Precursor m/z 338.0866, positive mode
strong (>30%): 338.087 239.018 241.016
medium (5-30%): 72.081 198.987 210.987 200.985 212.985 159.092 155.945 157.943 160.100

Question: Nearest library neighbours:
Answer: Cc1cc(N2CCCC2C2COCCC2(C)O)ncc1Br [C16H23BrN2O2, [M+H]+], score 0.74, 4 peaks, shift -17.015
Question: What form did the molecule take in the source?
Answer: [M+H]+
Question: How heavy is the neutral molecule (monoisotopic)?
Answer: 337.0790
Question: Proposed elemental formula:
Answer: C15H20BrN3O
Question: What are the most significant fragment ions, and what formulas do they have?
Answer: 239.018 C10H12BrN2+, 210.987 C8H8BrN2+, 198.987 C7H8BrN2+, 159.092 C10H11N2+, 72.081 C4H10N+
Question: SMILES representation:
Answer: C1CC(C(=O)N2CCCC2)CN(c2cncc(Br)c2)C1
Question: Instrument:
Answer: Bruker timsTOF Pro 2
Question: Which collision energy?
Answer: 20/40/60 eV combined
Question: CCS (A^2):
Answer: 172.3
